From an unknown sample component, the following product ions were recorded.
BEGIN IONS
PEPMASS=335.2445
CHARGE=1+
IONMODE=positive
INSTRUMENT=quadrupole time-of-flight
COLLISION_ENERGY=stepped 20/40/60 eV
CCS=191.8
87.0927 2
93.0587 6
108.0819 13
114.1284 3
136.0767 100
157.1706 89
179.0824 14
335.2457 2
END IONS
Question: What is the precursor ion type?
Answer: [M+H]+
Question: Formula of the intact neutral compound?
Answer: C18H30N4O2
Question: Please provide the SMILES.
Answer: Cc1cc(C)c(CNC(=O)N2CCN(CCC(C)C)CC2)c(=O)[nH]1
